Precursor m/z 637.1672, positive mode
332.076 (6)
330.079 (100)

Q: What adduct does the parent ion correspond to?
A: [2M+Na]+
Q: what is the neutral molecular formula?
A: C15H15ClFN3O
Q: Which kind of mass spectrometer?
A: Bruker timsTOF Pro 2
Q: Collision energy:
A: 20 eV
Q: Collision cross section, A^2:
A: 255.2
